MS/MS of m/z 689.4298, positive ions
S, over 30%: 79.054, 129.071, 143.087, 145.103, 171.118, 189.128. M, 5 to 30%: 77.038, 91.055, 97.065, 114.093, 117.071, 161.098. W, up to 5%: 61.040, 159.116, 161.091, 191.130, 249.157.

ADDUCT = [2M+H]+
NEUTRAL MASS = 344.2100
FORMULA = C20H28N2O3
RDBE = 8
GROUPS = alcohol, urea, benzene ring
SMILES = O=C(NC1C=CC(CO)C1)NC(CC1CCOCC1)c1ccccc1
INSTRUMENT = Bruker timsTOF Pro 2
COLLISION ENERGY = 60 eV
CCS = 272.8
